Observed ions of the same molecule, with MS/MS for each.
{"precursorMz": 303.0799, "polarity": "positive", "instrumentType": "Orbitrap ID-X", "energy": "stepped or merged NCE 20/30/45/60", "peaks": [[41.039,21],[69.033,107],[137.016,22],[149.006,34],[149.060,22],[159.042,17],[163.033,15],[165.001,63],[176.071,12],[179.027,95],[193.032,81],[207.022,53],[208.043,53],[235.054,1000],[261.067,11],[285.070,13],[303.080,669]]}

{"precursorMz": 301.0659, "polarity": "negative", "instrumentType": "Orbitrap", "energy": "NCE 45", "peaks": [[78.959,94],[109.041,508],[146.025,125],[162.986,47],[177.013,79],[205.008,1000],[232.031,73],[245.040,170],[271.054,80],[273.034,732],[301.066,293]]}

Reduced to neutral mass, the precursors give 302.0726 from 303.0799 as [M+H]+, 302.0732 from 301.0659 as [M-H]-.
formula: C15H14N2O3S
fragments: from the [M-H]- precursor, 273.034 C13H9N2O3S-, 271.054 C14H11N2O2S-, 245.040 C12H9N2O2S-, 205.008 C9H5N2O2S-, 177.013 C8H5N2OS-
smiles: O=C(Nc1nc(-c2ccc3c(c2)OCCO3)cs1)C1CC1
